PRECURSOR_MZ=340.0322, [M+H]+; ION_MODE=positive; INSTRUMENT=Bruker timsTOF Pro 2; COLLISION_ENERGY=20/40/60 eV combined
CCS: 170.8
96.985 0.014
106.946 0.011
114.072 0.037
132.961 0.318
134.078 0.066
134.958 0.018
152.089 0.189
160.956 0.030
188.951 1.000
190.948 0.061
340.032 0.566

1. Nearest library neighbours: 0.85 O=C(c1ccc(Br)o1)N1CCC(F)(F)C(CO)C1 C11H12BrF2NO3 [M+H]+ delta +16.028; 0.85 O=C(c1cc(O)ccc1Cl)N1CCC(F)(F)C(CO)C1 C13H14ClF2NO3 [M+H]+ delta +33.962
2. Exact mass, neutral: 339.0241
3. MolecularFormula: C13H13Cl2F2NO3
4. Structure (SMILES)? O=C(c1cc(Cl)cc(Cl)c1O)N1CCC(O)(C(F)F)CC1
